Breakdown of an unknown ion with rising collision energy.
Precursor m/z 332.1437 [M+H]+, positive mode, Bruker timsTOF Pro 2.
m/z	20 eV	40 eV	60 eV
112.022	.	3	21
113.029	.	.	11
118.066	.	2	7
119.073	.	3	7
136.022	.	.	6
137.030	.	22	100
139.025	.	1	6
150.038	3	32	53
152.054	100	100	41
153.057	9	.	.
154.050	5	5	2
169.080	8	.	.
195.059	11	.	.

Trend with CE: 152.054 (C8H10NS+) dominant early, 137.030 (C7H7NS+) dominant late.
Which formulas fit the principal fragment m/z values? 195.059 C9H11N2OS+, 152.054 C8H10NS+, 150.038 C8H8NS+, 137.030 C7H7NS+, 113.029 C5H7NS+, 112.022 C5H6NS+. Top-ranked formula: C17H21N3O2S. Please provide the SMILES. Cc1csc(C(NC(=O)NCCc2ccc(O)cc2)C2CC2)n1.
